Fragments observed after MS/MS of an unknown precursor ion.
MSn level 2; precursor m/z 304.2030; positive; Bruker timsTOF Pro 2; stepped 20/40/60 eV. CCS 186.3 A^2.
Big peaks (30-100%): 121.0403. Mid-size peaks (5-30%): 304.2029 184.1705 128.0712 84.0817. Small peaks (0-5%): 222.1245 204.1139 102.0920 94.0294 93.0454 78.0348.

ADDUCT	[M+H]+
DIAGNOSTIC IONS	84.0817 = tetrahydropyridinium (piperidine type)
FORMULA	C17H25N3O2
RDBE	7
GROUPS	urea; pyridine; piperidine
SMILES	O=C(Nc1cccnc1)N1CCC(OC2CCCCC2)CC1
